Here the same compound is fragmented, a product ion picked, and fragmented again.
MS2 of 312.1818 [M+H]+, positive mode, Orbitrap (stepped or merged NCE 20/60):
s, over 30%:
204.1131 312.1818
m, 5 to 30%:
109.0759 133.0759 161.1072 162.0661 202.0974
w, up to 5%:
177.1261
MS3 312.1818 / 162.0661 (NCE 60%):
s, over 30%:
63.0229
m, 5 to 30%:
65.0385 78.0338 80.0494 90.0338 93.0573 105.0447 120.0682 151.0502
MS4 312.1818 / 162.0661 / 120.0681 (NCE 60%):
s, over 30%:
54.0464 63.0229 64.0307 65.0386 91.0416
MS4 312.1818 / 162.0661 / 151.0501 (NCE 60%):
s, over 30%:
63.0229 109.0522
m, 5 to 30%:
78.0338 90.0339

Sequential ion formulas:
C17H22N5O+, minus C9H14N2 gives C8H8N3O+, minus CNO gives C7H8N2+
{"formula": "C17H21N5O", "smiles": "CCc1cc(C(=O)NCc2ccnc(N3CCCC3)c2)ncn1"}
